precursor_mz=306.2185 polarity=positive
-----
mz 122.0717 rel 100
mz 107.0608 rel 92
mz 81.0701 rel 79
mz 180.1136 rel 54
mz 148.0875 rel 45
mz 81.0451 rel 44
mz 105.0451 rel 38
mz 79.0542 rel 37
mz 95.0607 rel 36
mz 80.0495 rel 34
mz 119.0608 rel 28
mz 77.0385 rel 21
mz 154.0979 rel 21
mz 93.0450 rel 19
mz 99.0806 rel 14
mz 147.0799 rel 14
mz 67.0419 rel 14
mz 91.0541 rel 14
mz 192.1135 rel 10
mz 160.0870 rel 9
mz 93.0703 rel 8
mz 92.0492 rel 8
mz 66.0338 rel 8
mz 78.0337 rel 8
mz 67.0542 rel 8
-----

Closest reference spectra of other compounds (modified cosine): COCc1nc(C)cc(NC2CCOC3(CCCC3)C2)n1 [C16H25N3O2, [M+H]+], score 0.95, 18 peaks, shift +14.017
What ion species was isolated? [M+H]+
What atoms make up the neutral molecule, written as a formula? C17H27N3O2
Which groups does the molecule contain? methoxy; pyrimidine
Identity: 2-(methoxymethyl)-6-methyl-N-{1-oxaspiro[5.5]undecan-4-yl}pyrimidin-4-amine
Give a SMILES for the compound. COCc1nc(C)cc(NC2CCOC3(CCCCC3)C2)n1
MS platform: Bruker timsTOF Pro 2
Energy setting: 60 eV
CCS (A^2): 182.9
